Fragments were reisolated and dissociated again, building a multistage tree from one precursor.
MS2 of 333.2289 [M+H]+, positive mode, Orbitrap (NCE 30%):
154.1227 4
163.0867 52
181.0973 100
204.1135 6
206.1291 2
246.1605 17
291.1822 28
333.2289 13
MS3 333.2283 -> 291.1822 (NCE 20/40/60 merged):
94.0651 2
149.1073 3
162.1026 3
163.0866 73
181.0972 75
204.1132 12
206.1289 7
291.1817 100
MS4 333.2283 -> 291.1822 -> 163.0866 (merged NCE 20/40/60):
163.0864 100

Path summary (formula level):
C18H29N4O2+ -(C3H6)-> C15H23N4O2+ -(C6H12N2O)-> C9H11N2O+
formula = C18H28N4O2
smiles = O1CCN(C2CN(C(=O)c3nn(C)c4c3CCCC4)CC2C)CC1
